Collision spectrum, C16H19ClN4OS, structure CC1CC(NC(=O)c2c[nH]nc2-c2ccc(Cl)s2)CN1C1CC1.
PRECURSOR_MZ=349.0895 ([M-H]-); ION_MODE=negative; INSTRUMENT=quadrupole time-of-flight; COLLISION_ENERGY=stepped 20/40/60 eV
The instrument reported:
349.090 100 C16H18ClN4OS-
321.058 13 C14H14ClN4OS-
313.113 22 C16H17N4OS-
285.081 20 C14H13N4OS-
252.000 5 C10H7ClN3OS-
216.024 7 C10H6N3OS-
190.008 13 C8H4N3OS-
182.979 6 C7H4ClN2S-
181.971 2 C7H3ClN2S-
147.002 14 C7H3N2S-
134.007 3 C7H4NS-
118.995 4
117.988 4
Ion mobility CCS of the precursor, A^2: 189.1
